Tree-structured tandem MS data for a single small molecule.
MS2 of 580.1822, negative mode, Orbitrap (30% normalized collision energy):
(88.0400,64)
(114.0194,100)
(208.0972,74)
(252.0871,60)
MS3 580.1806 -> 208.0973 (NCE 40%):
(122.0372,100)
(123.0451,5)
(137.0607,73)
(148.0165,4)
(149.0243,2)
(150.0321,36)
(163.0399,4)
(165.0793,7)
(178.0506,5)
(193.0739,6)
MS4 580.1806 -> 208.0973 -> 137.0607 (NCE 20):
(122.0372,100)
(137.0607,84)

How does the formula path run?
C30H30NO11- -(C19H16O8)-> C11H14NO3- -(C3H5NO)-> C8H9O2-
Ionized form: [M-H]-. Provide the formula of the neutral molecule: C30H31NO11. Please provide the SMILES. COc1cc(C)c(C(=O)Oc2cc(C)c(C(=O)Oc3cc(C)c(C(=O)NC(C)C(=O)O)c(O)c3)c(OC)c2)c(OC)c1. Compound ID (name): Amidepsine E.
